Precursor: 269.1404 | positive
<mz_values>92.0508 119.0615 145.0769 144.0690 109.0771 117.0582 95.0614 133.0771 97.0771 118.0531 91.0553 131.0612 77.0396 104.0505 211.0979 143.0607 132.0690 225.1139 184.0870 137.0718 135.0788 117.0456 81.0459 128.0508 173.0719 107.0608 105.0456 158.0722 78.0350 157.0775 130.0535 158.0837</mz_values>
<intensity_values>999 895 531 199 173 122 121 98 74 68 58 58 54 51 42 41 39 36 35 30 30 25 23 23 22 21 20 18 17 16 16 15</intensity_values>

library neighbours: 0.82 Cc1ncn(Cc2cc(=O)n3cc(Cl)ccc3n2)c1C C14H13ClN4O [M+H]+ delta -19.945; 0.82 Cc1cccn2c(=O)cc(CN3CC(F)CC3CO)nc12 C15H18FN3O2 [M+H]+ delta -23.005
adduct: [M+H]+
candidate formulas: C12H25FOS2 (+0.1 ppm), C15H16N4O (+2.7 ppm), C14H21ClN2O (-4.2 ppm), C7H20N6O3S (+5.1 ppm), C11H22ClFN2O2 (-8.4 ppm); 18 CHNOPSFCl formulas within 10 ppm
formula: C15H16N4O
fragments: 145.0769 C9H9N2+, 144.0690 C9H8N2+, 119.0615 C7H7N2+, 109.0771 C6H9N2+, 92.0508 C6H6N+
groups: pyridine; imidazole; pyrimidine
smiles: n1c(Cn2cnc(C)c2C)cc(=O)n2cccc(C)c12
instrument: Bruker timsTOF Pro 2
collision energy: 60 eV
ccs: 164.0
